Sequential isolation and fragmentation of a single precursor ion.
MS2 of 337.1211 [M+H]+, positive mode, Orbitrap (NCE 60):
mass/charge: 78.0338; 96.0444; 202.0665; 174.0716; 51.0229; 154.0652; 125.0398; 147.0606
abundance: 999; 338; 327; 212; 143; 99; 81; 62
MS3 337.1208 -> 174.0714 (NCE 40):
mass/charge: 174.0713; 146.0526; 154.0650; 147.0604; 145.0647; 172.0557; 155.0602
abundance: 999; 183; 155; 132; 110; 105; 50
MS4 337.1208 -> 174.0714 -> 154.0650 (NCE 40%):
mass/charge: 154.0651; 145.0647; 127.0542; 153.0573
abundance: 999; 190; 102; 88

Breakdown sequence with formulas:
C17H14FN6O+ -(C6H5N5O)-> C11H9FN+ -(FH)-> C11H8N+
{"formula": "C17H13FN6O", "smiles": "Fc1cc(CNc2ncnc3[nH]ncc23)ccc1Oc1cccnc1"}
